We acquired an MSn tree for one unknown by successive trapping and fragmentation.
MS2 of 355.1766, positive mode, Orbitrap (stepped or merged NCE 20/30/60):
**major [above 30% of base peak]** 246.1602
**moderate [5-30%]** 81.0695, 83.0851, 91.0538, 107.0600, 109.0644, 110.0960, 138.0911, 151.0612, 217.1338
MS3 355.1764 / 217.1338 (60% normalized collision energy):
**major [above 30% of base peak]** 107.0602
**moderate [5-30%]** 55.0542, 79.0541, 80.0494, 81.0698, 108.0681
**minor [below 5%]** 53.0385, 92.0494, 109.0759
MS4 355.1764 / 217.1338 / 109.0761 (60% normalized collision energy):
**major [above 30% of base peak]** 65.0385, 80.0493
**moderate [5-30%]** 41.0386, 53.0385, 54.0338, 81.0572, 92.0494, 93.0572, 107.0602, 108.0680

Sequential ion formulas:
C19H23N4O3+, minus C6H6N2O2 gives C13H17N2O+, minus C7H8O gives C6H9N2+
- Ionization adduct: [M+H]+
- Candidate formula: C19H22N4O3
- Which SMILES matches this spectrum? Cc1oncc1C(=O)Nc1ccc(NC(=O)C2CC23CCNCC3)cc1
